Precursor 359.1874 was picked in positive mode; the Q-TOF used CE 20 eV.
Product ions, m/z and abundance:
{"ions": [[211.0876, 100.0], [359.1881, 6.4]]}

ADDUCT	[M+H]+
CANDIDATE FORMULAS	C22H22N4O (+2.1 ppm), C14H23F5N4O (+2.6 ppm), C13H28ClFN4O4 (+5.1 ppm); 57 CHNOPSFCl formulas within 10 ppm
FORMULA	C22H22N4O
PRECURSOR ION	C22H23N4O+
SMILES	c12ccccc1c(C(=O)N(Cc1ccccn1)C1CC1)cn2CCCC#N
